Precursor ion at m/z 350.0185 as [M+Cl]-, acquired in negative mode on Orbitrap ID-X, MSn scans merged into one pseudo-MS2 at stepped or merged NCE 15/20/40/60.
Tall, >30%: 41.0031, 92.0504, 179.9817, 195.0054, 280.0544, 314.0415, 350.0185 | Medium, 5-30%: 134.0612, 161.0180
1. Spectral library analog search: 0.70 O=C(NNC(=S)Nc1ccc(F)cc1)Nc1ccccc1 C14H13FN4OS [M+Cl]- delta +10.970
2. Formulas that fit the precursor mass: C11H13ClF3NO4 (+1.8 ppm), C15H13N3OS2 (-2.9 ppm), C9H18ClN3O3S2 (+4.1 ppm); 36 CHNOPSFCl formulas within 5 ppm
3. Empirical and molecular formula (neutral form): C15H13N3OS2
4. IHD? 11
5. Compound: 2-[(2,1,3-benzothiadiazol-5-ylmethyl)sulfanyl]-N-phenylacetamide
6. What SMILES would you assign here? C(SCC(=O)Nc1ccccc1)c1ccc2nsnc2c1
